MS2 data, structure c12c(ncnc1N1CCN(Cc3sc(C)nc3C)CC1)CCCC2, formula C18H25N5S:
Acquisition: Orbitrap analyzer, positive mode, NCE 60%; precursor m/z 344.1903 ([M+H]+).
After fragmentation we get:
85.0103  12
114.0369  2 [C5H8NS+]
126.0368  100 [C6H8NS+]
135.0914  7 [C8H11N2+]
148.0866  4 [C8H10N3+]
149.1071  10
162.1024  10 [C9H12N3+]
163.1101  5 [C9H13N3+]
176.1181  17 [C10H14N3+]
190.1337  26 [C11H16N3+]
202.1335  2 [C12H16N3+]
219.1606  13 [C12H19N4+]
